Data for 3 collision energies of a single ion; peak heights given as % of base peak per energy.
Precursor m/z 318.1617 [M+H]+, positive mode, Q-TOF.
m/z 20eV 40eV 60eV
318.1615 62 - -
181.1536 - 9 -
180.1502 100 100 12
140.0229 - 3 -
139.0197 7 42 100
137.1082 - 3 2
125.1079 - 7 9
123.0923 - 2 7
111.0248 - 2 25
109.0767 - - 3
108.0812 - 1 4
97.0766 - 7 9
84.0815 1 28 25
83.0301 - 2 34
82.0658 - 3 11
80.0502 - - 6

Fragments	139.0197 C7H4FO2+; 111.0248 C6H4FO+; 84.0815 C5H10N+; 83.0301 C5H4F+; 82.0658 C5H8N+
Formula	C17H20FN3O2
Smiles	CCn1cc(C2CCN(C(=O)c3ccc(F)cc3O)CC2)cn1
